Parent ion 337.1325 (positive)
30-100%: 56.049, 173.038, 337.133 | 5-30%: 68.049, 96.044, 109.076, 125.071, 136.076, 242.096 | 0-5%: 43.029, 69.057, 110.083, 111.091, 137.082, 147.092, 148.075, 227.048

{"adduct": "[M+H]+", "formula": "C15H20N4O3S", "groups": "sulfonamide; pyridine; pyrrolidine; pyrazole", "smiles": "Cc1nn(C)c(C)c1S(=O)(=O)N1CCC(Oc2ccccn2)C1", "instrument": "Orbitrap ID-X", "collision_energy": "NCE 15/20/30/60 merged"}
